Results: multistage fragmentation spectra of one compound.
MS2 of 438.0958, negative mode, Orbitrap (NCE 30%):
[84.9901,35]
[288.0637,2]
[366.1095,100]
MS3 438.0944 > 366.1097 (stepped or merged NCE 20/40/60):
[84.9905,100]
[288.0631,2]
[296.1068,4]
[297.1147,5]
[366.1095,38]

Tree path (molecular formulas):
C24H15F3NO4- -(C2O3)-> C22H15F3NO-
1. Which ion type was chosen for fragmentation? [M-H]-
2. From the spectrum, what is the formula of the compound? C24H16F3NO4
3. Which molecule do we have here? Tiplaxtinin
4. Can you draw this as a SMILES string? O=C(O)C(=O)c1cn(Cc2ccccc2)c2ccc(-c3ccc(OC(F)(F)F)cc3)cc12
